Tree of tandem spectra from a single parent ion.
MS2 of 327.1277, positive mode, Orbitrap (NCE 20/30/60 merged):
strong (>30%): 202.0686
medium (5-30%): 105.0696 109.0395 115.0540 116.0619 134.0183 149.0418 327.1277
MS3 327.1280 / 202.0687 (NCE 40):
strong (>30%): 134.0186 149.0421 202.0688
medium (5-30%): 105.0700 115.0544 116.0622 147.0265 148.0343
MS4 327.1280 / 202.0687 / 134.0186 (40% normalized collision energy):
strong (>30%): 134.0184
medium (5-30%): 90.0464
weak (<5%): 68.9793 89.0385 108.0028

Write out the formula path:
C17H19N4OS+, minus C5H7N3O gives C12H12NS+
{"adduct": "[M+H]+", "formula": "C17H18N4OS", "smiles": "Cc1sc(CCNC(=O)c2ccnn2C)nc1-c1ccccc1"}
